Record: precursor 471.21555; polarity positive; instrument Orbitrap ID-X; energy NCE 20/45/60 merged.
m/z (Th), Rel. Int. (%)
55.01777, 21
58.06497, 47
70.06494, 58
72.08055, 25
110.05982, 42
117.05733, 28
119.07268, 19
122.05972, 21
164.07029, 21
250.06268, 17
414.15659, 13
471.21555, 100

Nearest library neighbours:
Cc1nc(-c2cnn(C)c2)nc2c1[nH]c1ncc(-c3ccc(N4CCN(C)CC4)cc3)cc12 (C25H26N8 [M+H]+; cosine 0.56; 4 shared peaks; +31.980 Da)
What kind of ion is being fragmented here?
[M+H]+
Which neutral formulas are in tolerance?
C15H28F6N6O4 (+1.4 ppm), C19H34F3N4O2PS (-2.0 ppm), C18H37Cl2N6O2P (-2.1 ppm), C26H26N6O3 (+3.5 ppm), C22H31FN2O8 (+3.9 ppm); 111 CHNOPSFCl formulas within 5 ppm
What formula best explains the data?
C26H26N6O3
What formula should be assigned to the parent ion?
C26H27N6O3+
Major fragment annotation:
117.05733 C8H7N+, 110.05982 C6H8NO+, 72.08055 C4H10N+, 70.06494 C4H8N+, 58.06497 C3H8N+
Any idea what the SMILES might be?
C1CN(c2ccc(Nc3nc(Oc4cccc(NC(=O)C=C)c4)c4occc4n3)cc2)CCN1C
Proposed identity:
Poseltinib
